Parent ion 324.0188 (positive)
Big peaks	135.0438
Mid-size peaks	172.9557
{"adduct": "[M+H]+", "formula": "C15H11Cl2NO3", "fragments": "172.9557 C7H3Cl2O+, 135.0438 C8H7O2+", "rdbe": "10", "smiles": "O=C(NCc1ccc2c(c1)OCO2)c1c(Cl)cccc1Cl", "name": "Alda-1", "instrument": "Orbitrap ID-X", "collision_energy": "NCE 30"}
